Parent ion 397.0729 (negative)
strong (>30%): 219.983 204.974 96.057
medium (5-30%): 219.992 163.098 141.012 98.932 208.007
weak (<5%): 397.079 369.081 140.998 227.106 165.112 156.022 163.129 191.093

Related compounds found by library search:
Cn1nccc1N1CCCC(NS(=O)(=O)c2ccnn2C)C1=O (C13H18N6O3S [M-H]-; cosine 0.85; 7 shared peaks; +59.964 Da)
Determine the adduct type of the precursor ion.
[M-H]-
Predicted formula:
C16H19ClN4O4S
Major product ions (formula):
219.983 C7H7ClNO3S-, 208.007 C9H6NO3S-, 204.974 C7H6ClO3S-, 141.012 C7H6ClO-, 96.057 C4H6N3-
Write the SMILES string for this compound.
c1cc(Cl)c(S(=O)(=O)NC2CCCN(c3ccnn3C)C2=O)cc1OC
Which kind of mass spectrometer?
Bruker timsTOF Pro 2
Which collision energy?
40 eV
Collision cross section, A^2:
186.2
